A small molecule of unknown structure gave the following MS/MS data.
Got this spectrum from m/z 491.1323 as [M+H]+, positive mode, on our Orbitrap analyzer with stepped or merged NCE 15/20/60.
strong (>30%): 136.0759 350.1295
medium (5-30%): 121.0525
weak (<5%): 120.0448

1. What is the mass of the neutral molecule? 490.1232
2. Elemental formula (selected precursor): C23H27N2O6S2+
3. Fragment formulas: 350.1295 C17H22N2O4S+; 136.0759 C8H10NO+; 121.0525 C7H7NO+
4. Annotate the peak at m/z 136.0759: C8H10NO+
5. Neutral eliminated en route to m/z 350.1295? C6H5O2S
6. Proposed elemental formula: C23H26N2O6S2
7. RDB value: 12
8. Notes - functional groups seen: alcohol, methoxy, aniline nitrogen, sulfonamide, benzene ring
9. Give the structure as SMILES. COc1ccccc1N(CC(O)CN(c1ccccc1)S(C)(=O)=O)S(=O)(=O)c1ccccc1
10. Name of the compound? N-{2-hydroxy-3-[(methylsulfonyl)(phenyl)amino]propyl}-N-(2-methoxyphenyl)benzenesulfonamide
